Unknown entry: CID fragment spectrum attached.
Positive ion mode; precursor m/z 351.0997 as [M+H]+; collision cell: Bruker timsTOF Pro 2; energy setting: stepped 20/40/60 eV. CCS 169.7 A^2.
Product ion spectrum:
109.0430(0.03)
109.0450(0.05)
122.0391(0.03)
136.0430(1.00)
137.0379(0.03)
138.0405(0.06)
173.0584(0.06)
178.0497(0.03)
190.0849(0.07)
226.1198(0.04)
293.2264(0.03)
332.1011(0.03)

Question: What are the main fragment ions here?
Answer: 332.1011 C14H18F2N2O3S+; 190.0849 C9H11F3N+; 173.0584 C9H8F3+; 137.0379 C3H9N2O2S+; 136.0430 C4H10NO2S+
Question: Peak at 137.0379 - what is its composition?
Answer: C3H9N2O2S+
Question: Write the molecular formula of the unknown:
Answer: C14H17F3N2O3S
Question: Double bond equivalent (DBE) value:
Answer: 6
Question: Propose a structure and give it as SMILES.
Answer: O=C(NC1CCS(=O)(=O)C1)NC(Cc1ccccc1)C(F)(F)F
